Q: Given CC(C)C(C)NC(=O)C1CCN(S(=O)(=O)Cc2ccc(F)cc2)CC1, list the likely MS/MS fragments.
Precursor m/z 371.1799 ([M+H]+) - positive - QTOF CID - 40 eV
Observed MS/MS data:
82.0655|59 = C5H8N+
83.0298|29
109.0456|999 = C7H6F+
112.0223|200
220.1137|43
287.2116|24
Collision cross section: 186.2
